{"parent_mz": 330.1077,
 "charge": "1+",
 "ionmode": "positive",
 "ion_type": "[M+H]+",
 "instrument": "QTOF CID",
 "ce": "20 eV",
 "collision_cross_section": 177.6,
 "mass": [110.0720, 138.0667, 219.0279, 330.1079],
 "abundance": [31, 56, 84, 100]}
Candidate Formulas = C11H15F4N3O4 (+1.7 ppm), C17H16FN3OS (+1.9 ppm), C17H19N3S2 (-4.9 ppm), C12H22F2NO3PS (-6.6 ppm); 60 CHNOPSFCl formulas within 10 ppm
Formula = C17H16FN3OS
Fragments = 219.0279 C12H8FOS+, 138.0667 C6H8N3O+
Smiles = Cc1cc(C(=O)N(C)c2cnn(C)c2)sc1-c1ccc(F)cc1
